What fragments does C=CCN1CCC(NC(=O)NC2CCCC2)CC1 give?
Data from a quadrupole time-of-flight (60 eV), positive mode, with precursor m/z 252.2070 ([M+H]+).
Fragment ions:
124.1123:100[C8H14N+] 94.0656:88[C6H8N+] 82.0660:68[C5H8N+] 96.0806:64[C6H10N+] 68.0499:57[C4H6N+] 84.0809:39[C5H10N+] 80.0500:36[C5H6N+] 122.0965:35[C8H12N+] 67.0543:27[C5H7+] 70.0652:22[C4H8N+] 69.0710:18[C5H9+] 109.0889:18[C7H11N+]
